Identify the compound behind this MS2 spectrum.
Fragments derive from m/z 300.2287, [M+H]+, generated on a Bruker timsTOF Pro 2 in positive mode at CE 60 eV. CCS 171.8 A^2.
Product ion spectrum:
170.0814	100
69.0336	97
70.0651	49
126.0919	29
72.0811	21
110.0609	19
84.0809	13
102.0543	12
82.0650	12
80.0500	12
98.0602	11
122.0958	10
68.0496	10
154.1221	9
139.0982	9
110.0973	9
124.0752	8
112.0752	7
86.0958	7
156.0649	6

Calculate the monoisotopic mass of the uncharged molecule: 299.2209
Which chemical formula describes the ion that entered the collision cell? C15H30N3O3+
Can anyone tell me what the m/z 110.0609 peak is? C6H8NO+
Product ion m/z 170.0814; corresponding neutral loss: C7H18N2
Any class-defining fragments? 70.0651 = pyrrolinium (proline/pyrrolidine immonium)
Chemical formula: C15H29N3O3
What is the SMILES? CC(C)CN1CCC(C(=O)N(CCN(C)C)CC(=O)O)C1
What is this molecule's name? 2-{N-[2-(dimethylamino)ethyl]-1-[1-(2-methylpropyl)pyrrolidin-3-yl]formamido}acetic acid
